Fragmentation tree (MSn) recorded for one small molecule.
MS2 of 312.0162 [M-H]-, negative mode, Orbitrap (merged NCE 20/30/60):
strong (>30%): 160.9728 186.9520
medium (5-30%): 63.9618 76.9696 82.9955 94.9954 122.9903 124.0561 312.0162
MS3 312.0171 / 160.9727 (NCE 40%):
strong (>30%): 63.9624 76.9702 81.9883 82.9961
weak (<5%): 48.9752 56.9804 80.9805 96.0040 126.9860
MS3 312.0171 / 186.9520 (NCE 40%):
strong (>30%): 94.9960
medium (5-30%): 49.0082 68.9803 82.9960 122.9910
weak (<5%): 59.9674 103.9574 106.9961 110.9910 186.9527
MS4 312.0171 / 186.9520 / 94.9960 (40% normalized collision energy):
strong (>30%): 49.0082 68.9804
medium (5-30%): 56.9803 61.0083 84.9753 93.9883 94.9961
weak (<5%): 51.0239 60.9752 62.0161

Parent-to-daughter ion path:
C13H11FNO3S2-, minus C8H6FNO gives C5H5O2S2-
C13H11FNO3S2-, minus C7H8FN gives C6H3O3S2-
What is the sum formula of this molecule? C13H12FNO3S2. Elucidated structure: Cc1ccc(F)cc1NC(=O)CS(=O)(=O)c1cccs1.
